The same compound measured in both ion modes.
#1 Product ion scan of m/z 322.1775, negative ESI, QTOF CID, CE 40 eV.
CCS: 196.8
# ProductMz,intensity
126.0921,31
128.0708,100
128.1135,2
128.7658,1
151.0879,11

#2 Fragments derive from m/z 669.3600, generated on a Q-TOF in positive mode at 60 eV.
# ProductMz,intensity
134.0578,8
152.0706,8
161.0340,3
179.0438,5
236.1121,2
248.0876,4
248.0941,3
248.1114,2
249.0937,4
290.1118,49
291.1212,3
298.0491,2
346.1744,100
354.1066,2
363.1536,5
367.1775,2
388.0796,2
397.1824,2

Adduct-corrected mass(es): 323.1848 from 322.1775 as [M-H]-; 323.1854 from 669.3600 as [2M+Na]+.
1. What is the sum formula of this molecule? C16H25N3O4
2. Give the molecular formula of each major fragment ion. from the [M-H]- precursor, 151.0879 C8H11N2O-; 128.0708 C6H10NO2-; 126.0921 C7H12NO-
3. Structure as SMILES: C1(CC(=O)O)CCCN1C(=O)CCCc1nc(C(C)(C)C)no1
